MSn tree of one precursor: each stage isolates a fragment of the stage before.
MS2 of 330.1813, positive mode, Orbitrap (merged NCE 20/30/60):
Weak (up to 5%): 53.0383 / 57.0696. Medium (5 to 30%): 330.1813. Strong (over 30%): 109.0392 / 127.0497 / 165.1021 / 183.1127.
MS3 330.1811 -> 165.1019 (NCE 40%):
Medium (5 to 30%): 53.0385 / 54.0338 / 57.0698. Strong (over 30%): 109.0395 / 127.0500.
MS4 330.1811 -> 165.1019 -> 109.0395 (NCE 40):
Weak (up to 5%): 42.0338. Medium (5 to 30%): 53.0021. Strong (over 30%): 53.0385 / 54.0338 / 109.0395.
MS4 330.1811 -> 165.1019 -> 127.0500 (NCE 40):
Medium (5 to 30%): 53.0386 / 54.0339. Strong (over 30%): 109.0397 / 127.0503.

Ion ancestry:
C18H24N3O3+ -(C9H11NO2)-> C9H13N2O+ -(C4H8)-> C5H5N2O+
Precursor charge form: [M+H]+
What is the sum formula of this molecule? C18H23N3O3
Structural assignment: CCC(C)n1nc(C(=O)N2CCOc3ccc(OC)cc32)cc1C
Compound: 4-[1-(butan-2-yl)-5-methyl-1H-pyrazole-3-carbonyl]-6-methoxy-3,4-dihydro-2H-1,4-benzoxazine
